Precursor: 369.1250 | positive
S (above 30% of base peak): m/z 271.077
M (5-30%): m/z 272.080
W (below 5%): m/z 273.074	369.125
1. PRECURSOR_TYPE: [M+H]+
2. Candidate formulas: C22H21ClO3 (-0.5 ppm), C17H22Cl2N4O (+1.8 ppm), C12H21F5N2O3S (-4.3 ppm), C11H24Cl2F2N4O3 (-4.4 ppm), C17H18F6O2 (-9.2 ppm); 123 CHNOPSFCl formulas within 10 ppm
3. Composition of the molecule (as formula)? C17H22Cl2N4O
4. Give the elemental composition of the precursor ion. C17H23Cl2N4O+
5. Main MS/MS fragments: 271.077 C13H17Cl2N2+
6. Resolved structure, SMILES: Clc1ccc(CN2CCN(C(C)c3nc(CC)no3)CC2)cc1Cl
7. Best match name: 1-[(3,4-dichlorophenyl)methyl]-4-[1-(3-ethyl-1,2,4-oxadiazol-5-yl)ethyl]piperazine
8. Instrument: Bruker timsTOF Pro 2
9. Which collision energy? 20 eV
10. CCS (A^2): 188.2
